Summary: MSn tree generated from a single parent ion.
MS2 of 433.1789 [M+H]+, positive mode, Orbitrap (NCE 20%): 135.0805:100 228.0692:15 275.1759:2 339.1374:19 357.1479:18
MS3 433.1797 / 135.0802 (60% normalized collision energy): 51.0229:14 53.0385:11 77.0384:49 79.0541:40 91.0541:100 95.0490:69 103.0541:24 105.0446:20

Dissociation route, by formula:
C22H29N2O5S+, minus C13H18N2O4S gives C9H11O+
- Molecular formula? C22H28N2O5S
- What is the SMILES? COc1ccc(CCS(=O)(=O)NCC2CCN(C(=O)Oc3ccccc3)CC2)cc1
